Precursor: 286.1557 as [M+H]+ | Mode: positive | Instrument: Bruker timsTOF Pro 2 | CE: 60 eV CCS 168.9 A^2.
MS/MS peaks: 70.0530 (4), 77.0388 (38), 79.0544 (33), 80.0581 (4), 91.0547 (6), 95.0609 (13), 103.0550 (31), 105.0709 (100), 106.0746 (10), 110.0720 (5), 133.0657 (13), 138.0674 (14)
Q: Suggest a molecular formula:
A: C16H19N3O2
Q: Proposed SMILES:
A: Cc1n[nH]c(C)c1NC(=O)CC1CCOc2ccccc21
